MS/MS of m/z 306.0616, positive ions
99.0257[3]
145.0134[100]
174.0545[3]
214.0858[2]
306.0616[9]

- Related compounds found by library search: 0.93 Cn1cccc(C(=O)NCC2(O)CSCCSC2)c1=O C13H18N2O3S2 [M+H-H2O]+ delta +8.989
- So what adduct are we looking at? [M+H-H2O]+
- Give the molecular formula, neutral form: C15H17NO3S2
- What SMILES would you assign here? O=C(NCC1(O)CSCCSC1)c1cc2ccccc2o1
- MS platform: Orbitrap ID-X
- CE: NCE 20
